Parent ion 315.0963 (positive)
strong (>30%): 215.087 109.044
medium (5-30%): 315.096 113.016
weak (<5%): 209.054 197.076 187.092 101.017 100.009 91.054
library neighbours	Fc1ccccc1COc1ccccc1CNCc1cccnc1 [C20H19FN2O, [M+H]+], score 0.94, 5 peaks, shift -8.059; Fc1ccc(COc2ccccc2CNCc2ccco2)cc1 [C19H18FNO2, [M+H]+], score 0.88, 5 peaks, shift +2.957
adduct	[M+H]+
candidate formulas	C17H15FN2OS (+0.4 ppm), C10H15N6O4P (-0.7 ppm), C12H15F5N2S (+4.5 ppm); 29 CHNOPSFCl formulas within 5 ppm
formula	C17H15FN2OS
fragments	215.087 C14H12FO+, 113.016 C4H5N2S+, 109.044 C7H6F+, 101.017 C3H5N2S+
groups	benzene ring; thiazole; aryl fluoride
smiles	Fc1ccccc1COc1ccccc1CNc1nccs1
instrument	Orbitrap ID-X
collision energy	NCE 20/30/60 merged
